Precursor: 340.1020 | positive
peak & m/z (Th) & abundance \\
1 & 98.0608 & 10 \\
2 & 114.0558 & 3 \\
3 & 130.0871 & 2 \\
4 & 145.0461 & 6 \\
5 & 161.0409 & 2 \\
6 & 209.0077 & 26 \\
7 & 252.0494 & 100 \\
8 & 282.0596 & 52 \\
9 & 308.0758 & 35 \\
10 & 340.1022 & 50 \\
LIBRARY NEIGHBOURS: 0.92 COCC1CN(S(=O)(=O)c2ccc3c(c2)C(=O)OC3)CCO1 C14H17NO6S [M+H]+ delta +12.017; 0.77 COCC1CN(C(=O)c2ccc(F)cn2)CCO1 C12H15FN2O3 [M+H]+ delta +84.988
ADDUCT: [M+H]+
FORMULA: C16H18FNO4S
PRECURSOR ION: C16H19FNO4S+
NEUTRAL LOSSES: CH4O (methanol) to 308.0758
SMILES: c1cc2ccccc2c(F)c1S(=O)(=O)N1CCOC(COC)C1
INSTRUMENT: Bruker timsTOF Pro 2
COLLISION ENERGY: 20 eV
CCS: 167.9
